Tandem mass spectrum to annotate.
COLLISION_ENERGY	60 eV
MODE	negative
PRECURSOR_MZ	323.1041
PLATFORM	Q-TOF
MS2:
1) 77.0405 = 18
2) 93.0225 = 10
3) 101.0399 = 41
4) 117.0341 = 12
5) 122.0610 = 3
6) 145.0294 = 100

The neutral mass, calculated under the [M-H]- assumption, is 323.1041 + 1.0073 = 324.1114 Da.
10 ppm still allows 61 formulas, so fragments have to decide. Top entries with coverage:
C11H16N8O2S -1.0 ppm, 100%
C18H16N2O4 +1.1 ppm, 100%
C15H17FN2O5 -2.4 ppm, 100%
C13H17ClN6O2 +3.8 ppm, 100%
C12H17N6O3P +4.3 ppm, 100%
Result: C18H16N2O4 (+1.1 ppm, RDBE 12). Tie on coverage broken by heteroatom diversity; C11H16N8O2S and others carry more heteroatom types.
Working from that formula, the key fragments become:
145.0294 C9H5O2-, loss of C9H10N2O2
122.0610 C7H8NO-, loss of C11H7NO3
117.0341 C8H5O-, loss of C10H10N2O3
101.0399 C8H5-, loss of C10H10N2O4
93.0225 C5H3NO-, loss of C13H12NO3
77.0405 C6H5-, loss of C12H10N2O4
Substructures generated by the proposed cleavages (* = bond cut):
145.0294 *c1cc(=O)c2ccccc2o1
122.0610 *c1ccnc(OCC)c1
93.0225 *Oc1cc(*)ccn1
Best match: CCOc1cc(CNC(=O)c2cc(=O)c3ccccc3o2)ccn1 [C18H16N2O4]
